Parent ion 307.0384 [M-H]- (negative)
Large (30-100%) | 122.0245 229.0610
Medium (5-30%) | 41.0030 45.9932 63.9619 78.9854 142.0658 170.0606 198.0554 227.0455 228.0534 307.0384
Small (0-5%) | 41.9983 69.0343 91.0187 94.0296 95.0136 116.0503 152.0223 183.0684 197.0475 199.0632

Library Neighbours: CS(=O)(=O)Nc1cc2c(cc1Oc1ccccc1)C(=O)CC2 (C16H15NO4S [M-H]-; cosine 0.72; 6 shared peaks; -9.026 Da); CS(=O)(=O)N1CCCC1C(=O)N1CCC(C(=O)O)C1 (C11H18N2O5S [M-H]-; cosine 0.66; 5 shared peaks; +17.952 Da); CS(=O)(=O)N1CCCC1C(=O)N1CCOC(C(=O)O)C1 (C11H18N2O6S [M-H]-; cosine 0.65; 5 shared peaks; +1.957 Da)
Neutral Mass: 308.0467
Formula: C13H12N2O5S
Groups: aniline nitrogen; nitro; sulfonamide; benzene ring
Smiles: N(c1ccc([N+](=O)[O-])cc1Oc1ccccc1)S(C)(=O)=O
Name: nimesulide
Instrument: Orbitrap ID-X, MSn scans merged into one pseudo-MS2
Collision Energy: stepped or merged NCE 20/30/40/60
